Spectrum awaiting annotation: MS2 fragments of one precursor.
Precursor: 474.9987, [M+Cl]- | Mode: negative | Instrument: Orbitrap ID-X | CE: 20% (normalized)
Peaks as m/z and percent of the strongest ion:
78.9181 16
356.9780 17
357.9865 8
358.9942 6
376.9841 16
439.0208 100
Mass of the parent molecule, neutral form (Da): 440.0296. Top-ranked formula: C17H15BrF2N4O3. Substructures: amide; alcohol; aniline nitrogen; benzene ring; imidazole; aryl fluoride; aryl bromide. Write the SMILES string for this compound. n1cn(C)c2cc(C(=O)NOCCO)c(Nc3ccc(Br)cc3F)c(F)c12. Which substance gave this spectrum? Binimetinib.
